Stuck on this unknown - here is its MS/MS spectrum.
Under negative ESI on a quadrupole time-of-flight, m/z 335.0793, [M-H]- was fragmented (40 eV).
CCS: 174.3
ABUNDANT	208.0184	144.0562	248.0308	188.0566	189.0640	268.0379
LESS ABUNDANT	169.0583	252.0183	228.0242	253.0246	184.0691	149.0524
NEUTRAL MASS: 336.0868
PRECURSOR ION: C12H14F3N4O2S-
FRAGMENTS: 268.0379 C8H9F3N3O2S-, 252.0183 C8H7F3N2O2S-, 248.0308 C8H8F2N3O2S-, 189.0640 C8H8F3N2-, 169.0583 C8H7F2N2-, 149.0524 C8H6FN2-
FORMULA: C12H15F3N4O2S
RDBE: 6
GROUPS: nitrile, sulfonamide, pyridine, trifluoromethyl
SMILES: CCNc1ncc(S(=O)(=O)NCC(C)C#N)cc1C(F)(F)F
